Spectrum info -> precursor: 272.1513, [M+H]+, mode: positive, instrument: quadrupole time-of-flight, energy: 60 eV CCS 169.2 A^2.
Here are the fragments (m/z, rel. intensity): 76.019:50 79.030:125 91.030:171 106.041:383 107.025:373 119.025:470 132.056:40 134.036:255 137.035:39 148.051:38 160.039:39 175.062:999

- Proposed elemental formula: C14H17N5O
- Detected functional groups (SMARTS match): urea; pyridine
- Can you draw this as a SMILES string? Cc1nc2ccc(NC(=O)N3CCC34CCC4)cn2n1
